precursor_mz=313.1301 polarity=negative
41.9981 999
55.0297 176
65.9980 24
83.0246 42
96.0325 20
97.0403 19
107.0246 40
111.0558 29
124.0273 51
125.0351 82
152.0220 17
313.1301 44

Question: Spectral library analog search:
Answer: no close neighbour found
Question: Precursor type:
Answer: [M-H]-
Question: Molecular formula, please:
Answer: C16H18N4O3
Question: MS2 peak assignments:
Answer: 125.0351 C5H5N2O2-, 124.0273 C5H4N2O2-, 107.0246 C5H3N2O-, 83.0246 C3H3N2O-, 55.0297 C2H3N2-, 41.9981 CNO-
Question: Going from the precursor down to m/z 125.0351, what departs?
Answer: C11H12N2O
Question: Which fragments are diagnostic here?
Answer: 41.9981 = cyanate
Question: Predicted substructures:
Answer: amide, primary amine, benzene ring, pyrrolidine, pyrimidine
Question: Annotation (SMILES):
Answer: Cn1c(=O)[nH]cc(C(=O)N2CC(N)C(c3ccccc3)C2)c1=O
Question: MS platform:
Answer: Orbitrap ID-X
Question: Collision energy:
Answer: 60% (normalized)
